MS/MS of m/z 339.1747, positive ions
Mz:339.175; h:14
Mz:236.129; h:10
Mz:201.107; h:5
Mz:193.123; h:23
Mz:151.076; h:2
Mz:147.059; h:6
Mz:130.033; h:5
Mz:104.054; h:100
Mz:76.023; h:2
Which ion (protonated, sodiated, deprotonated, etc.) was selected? [M+H]+. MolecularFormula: C17H26N2O3S. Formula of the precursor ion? C17H27N2O3S+. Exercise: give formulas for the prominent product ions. 236.129 C13H18NO3+, 193.123 C12H17O2+, 104.054 C4H10NS+. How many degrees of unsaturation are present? 6. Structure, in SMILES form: COc1ccc(C(C)(C)CNC(=O)N2CCSCC2)cc1OC. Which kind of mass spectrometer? Bruker timsTOF Pro 2. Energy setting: 20 eV. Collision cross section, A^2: 179.2.
